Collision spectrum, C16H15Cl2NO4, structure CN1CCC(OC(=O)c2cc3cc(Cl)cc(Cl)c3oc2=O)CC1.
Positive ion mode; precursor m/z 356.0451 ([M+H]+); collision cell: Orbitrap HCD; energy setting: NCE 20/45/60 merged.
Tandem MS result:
high, >30%: 44.0492, 98.0959, 356.0449
mid, 5-30%: 55.0539, 70.0647
low, <5%: 42.0336
